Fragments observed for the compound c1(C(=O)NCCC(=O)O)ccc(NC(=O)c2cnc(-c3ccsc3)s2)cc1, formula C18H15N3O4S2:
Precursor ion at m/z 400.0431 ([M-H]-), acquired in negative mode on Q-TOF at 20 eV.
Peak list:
161.036 (16, C8H5N2O2-), 165.979 (6, C7H4NS2-), 233.058 (100, C11H9N2O4-), 328.023 (6, C15H10N3O2S2-), 400.045 (100, C18H14N3O4S2-)
